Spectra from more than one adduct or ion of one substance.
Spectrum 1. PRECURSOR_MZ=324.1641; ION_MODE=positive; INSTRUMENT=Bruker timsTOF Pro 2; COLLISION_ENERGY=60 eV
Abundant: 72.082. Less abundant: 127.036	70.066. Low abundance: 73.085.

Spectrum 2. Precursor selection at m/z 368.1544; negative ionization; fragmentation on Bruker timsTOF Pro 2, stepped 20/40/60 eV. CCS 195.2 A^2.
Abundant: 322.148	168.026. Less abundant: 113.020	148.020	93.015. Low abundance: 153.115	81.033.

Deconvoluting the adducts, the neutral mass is 323.1568 from 324.1641 as [M+H]+, 323.1562 from 368.1544 as [M+HCOO]-.
{"formula": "C15H19F2N5O", "fragments": "from the [M+H]+ precursor, 127.036 C7H5F2+; 72.082 C4H10N+; 70.066 C4H8N+", "smiles": "CN(C)CCn1cc(NC(=O)NCc2cc(F)ccc2F)cn1", "name": "1-[(2,5-difluorophenyl)methyl]-3-{1-[2-(dimethylamino)ethyl]-1H-pyrazol-4-yl}urea"}
